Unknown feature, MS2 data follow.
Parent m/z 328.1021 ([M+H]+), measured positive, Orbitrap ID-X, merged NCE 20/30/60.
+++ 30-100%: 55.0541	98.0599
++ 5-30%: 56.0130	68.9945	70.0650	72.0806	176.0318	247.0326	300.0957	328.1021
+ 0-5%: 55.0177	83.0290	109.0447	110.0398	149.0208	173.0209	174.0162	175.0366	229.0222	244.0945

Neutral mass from [M+H]+: 328.1021 - 1.0073 = 327.0948 Da.
Formula: C13H12F3N5O2, +1.6 ppm, RDBE 9 (one of 27 candidates at 5 ppm).
Sub-formulas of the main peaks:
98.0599 C5H8NO+, loss of C8H5F3N4O
72.0806 C4H10N+, loss of C9H3F3N4O2
70.0650 C4H8N+, loss of C9H5F3N4O2; pyrrolinium (proline/pyrrolidine immonium)
68.9945 CF3+, loss of C12H13N5O2
55.0541 C4H7+, loss of C9H6F3N5O2
The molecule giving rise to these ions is O=C(c1nnn(-c2ccc(OC(F)(F)F)cc2)n1)N1CCCC1 (C13H12F3N5O2).
